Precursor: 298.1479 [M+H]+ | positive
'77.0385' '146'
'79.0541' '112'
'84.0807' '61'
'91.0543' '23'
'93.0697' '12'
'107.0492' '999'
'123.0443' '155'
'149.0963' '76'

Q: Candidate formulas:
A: C15H23NO3S (+2.6 ppm), C11H22F2N3O2P (-3.9 ppm), C10H24ClN5OS (+5.4 ppm), C11H23NO8 (-5.9 ppm); 19 CHNOPSFCl formulas within 10 ppm
Q: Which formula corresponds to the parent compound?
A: C15H23NO3S
Q: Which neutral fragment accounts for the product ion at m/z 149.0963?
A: C5H11NO2S
Q: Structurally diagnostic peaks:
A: 84.0807 = tetrahydropyridinium (piperidine type); 77.0385 = phenyl
Q: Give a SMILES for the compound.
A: CCCOc1cc(C)ccc1S(=O)(=O)N1CCCCC1
Q: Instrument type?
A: Bruker timsTOF Pro 2
Q: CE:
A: 40 eV
Q: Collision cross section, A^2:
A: 169.5
